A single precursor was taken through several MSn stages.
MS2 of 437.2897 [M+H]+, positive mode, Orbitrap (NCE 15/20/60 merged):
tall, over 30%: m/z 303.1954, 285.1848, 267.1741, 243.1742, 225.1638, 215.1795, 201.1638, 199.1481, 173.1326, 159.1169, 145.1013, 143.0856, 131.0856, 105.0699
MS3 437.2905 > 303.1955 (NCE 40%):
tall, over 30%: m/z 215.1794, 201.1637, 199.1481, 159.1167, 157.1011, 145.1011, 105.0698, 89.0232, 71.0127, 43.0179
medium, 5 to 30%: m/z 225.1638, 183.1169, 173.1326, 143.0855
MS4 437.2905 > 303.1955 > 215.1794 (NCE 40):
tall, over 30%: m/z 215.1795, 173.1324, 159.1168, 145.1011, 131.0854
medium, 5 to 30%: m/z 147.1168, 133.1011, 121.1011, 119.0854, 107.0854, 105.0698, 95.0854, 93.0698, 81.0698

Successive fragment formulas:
C25H41O6+ -(C6H14O3)-> C19H27O3+ -(C3H4O3)-> C16H23+
Molecular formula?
C25H40O6
Name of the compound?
Simvastatin acid
Inferred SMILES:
CCC(C)(C)C(=O)OC1CC(C)C=C2C=CC(C)C(CCC(O)CC(O)CC(=O)O)C21
